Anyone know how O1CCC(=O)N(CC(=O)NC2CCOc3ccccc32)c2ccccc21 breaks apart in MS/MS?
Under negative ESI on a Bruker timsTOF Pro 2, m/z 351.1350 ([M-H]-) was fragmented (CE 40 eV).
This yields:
{"mz": [82.0293, 92.0271, 93.0350, 100.0403, 118.0292, 120.0208, 120.0453, 136.0396, 147.0317, 148.0765, 158.0603, 176.0714, 203.0815, 231.1142, 240.0665, 268.0986],
 "intensity": [2, 16, 29, 12, 18, 49, 100, 22, 66, 22, 48, 33, 13, 23, 62, 93],
 "annotation": ["C4H4NO-", "C6H4O-", "C6H5O-", "C4H6NO2-", "C7H4NO-", "C7H4O2-", "C7H6NO-", "C7H6NO2-", "C8H5NO2-", "C9H10NO-", "C10H8NO-", "C10H10NO2-", "C11H11N2O2-", "C13H15N2O2-", "C14H10NO3-", "C16H14NO3-"]}
CCS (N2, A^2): 180.4
